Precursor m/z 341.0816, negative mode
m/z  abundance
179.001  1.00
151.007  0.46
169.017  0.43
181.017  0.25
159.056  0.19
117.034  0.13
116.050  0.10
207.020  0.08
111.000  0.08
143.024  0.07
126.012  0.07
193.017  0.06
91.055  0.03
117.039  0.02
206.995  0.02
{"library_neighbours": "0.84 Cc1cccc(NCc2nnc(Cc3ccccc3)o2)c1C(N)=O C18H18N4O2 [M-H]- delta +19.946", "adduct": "[M-H]-", "formula": "C17H15ClN4O2", "precursor_ion": "C17H14ClN4O2-", "fragments": "193.017 C9H6ClN2O-, 181.017 C8H6ClN2O-, 169.017 C7H6ClN2O-, 159.056 C9H7N2O-, 151.007 C7H4ClN2-, 126.012 C6H5ClN-, 111.000 C6H4Cl-, 91.055 C7H7-", "smiles": "NC(=O)c1cc(Cl)ccc1NCc1nnc(Cc2ccccc2)o1", "instrument": "Bruker timsTOF Pro 2", "collision_energy": "40 eV", "ccs": "179.5"}
